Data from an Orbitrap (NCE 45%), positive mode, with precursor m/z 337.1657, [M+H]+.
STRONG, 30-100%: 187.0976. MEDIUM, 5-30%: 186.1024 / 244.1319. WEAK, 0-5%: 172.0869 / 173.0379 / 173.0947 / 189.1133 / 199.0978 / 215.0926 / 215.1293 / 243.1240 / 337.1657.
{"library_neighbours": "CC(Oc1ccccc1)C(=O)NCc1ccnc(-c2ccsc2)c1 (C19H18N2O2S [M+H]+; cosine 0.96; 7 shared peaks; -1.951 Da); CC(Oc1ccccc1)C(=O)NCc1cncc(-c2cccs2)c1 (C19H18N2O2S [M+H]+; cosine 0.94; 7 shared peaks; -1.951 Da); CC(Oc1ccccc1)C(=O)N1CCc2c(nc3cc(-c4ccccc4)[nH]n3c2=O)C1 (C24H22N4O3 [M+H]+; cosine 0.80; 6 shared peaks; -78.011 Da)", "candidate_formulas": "C9H18F2N10O2 (+0.6 ppm), C19H20N4O2 (-0.6 ppm), C14H21ClN8 (+1.9 ppm), C12H17FN10O (+4.0 ppm); 22 CHNOPSFCl formulas within 5 ppm", "formula": "C19H20N4O2", "fragments": "243.1240 C13H15N4O+; 187.0976 C10H11N4+", "smiles": "c1cccc(OC(C)C(=O)NCc2cc(-c3ccncc3)nn2C)c1"}
